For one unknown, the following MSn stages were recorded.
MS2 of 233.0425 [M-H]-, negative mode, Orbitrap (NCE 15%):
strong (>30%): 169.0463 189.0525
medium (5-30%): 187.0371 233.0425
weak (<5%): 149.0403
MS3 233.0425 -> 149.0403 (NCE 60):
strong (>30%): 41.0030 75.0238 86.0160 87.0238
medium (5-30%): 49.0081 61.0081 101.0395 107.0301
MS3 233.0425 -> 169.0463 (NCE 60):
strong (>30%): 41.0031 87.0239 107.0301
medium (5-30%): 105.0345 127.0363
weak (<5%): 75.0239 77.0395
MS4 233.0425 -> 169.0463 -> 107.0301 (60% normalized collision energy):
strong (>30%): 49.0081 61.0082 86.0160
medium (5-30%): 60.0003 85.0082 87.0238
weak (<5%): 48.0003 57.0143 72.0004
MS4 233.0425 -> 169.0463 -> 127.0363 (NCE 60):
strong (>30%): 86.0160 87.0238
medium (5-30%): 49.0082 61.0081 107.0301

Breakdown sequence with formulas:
C10H8F3O3- -(CH2F2O2)-> C9H6FO-
C10H8F3O3- -(CHFO2)-> C9H7F2O- -(C2H3FO)-> C7H4F-
C10H8F3O3- -(CHFO2)-> C9H7F2O- -(C2H2O)-> C7H5F2-
1. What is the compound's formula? C10H9F3O3
2. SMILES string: CC(O)(C(=O)O)c1cccc(C(F)(F)F)c1
